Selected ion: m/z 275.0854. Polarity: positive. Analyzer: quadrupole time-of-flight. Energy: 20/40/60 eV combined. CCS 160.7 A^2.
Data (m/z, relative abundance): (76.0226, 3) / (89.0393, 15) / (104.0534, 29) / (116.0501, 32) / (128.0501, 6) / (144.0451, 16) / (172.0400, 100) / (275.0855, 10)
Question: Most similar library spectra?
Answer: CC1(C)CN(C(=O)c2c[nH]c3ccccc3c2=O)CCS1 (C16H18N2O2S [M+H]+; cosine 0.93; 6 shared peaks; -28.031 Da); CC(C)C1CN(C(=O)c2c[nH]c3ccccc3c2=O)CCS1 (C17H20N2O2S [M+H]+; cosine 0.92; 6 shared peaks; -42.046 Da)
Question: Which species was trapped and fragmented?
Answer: [M+H]+
Question: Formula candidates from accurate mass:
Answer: C14H11F5 (+0.1 ppm), C14H14N2O2S (+1.9 ppm), C11H12F2N2O4 (+5.9 ppm), C15H15O3P (+8.2 ppm), C8H14ClF3N4O (-9.9 ppm); 40 CHNOPSFCl formulas within 10 ppm
Question: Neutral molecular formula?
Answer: C14H14N2O2S
Question: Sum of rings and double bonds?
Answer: 9
Question: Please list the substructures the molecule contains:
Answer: amide, thioether, benzene ring, pyridine
Question: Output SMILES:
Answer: O=C(c1c[nH]c2ccccc2c1=O)N1CCSCC1
Question: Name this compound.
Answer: 3-(thiomorpholine-4-carbonyl)-1,4-dihydroquinolin-4-one
